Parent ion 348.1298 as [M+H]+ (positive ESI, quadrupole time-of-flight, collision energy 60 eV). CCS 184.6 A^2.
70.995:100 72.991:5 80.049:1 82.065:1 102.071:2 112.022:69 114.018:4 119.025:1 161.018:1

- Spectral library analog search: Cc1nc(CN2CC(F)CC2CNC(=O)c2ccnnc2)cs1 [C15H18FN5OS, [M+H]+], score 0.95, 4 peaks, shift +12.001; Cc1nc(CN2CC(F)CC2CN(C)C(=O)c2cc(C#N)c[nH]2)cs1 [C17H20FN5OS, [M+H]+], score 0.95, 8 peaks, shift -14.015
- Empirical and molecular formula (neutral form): C16H18FN5OS
- Which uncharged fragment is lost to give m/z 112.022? C11H13FN4O
- Key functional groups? amide; tertiary amine; nitrile; pyrrolidine; thiazole
- SMILES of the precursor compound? Cc1nc(CN2CC(F)CC2CNC(=O)c2cc(C#N)c[nH]2)cs1
